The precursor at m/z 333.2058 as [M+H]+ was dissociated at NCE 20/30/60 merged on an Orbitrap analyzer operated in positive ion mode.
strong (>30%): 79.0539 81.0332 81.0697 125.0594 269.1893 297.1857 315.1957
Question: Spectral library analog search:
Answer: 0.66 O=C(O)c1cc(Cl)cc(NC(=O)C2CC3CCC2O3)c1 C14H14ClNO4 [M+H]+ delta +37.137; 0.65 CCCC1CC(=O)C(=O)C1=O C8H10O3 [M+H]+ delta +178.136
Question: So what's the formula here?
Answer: C20H28O4
Question: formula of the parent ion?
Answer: C20H29O4+
Question: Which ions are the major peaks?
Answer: 315.1957 C20H27O3+; 297.1857 C20H25O2+; 125.0594 C7H9O2+; 81.0332 C5H5O+; 79.0539 C6H7+
Question: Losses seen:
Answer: H2O (water) to 315.1957; H4O2 (two waters) to 297.1857
Question: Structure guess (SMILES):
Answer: CC1CC(O)C2(C)C(C(=O)O)=CCCC2C1(C)CCc1ccoc1
Question: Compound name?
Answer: 5-[2-(FURAN-3-YL)ETHYL]-8-HYDROXY-5,6,8A-TRIMETHYL-3,4,4A,6,7,8-HEXAHYDRONAPHTHALENE-1-CARBOXYLIC ACID
Question: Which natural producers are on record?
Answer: Duranta erecta, Dodonaea viscosa
